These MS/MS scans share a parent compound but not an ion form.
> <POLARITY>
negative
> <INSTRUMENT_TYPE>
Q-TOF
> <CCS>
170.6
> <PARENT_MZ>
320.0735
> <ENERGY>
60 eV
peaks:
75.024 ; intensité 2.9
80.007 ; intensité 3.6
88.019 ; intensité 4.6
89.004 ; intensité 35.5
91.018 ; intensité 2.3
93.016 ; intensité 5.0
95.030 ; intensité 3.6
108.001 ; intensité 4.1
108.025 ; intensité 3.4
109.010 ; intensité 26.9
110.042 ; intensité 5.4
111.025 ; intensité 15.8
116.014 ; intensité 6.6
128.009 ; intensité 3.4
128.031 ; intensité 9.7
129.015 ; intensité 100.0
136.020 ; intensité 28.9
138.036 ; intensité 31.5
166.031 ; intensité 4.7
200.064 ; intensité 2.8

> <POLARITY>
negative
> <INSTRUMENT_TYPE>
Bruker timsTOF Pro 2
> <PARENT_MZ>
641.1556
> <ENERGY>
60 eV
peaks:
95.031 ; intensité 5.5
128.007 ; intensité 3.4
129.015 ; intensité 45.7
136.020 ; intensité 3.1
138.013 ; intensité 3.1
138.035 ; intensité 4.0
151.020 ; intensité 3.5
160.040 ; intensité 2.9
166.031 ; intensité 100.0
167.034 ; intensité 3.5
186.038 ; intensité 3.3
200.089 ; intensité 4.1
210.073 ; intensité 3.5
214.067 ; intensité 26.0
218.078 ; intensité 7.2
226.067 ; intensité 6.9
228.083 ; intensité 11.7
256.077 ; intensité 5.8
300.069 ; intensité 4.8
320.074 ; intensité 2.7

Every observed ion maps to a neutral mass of 321.0808 from 320.0735 as [M-H]-, 321.0814 from 641.1556 as [2M-H]-.
- Proposed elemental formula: C16H13F2NO4
- Fragment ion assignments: from the [2M-H]- precursor, 228.083 C14H11FNO-, 226.067 C14H9FNO-, 210.073 C14H9FN-, 166.031 C8H5FNO2-, 138.035 C10H4N-
- Identify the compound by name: 3-{[2-(2,4-difluorophenoxy)acetamido]methyl}benzoic acid
- Propose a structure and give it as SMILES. c1cc(F)cc(F)c1OCC(=O)NCc1cccc(C(=O)O)c1
